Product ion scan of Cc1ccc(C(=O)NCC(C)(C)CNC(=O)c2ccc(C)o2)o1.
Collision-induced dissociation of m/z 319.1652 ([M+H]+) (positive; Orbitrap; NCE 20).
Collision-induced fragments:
<mz_values>109.029 193.134 194.118 237.123 319.166</mz_values>
<intensity_values>35 6 29 100 15</intensity_values>
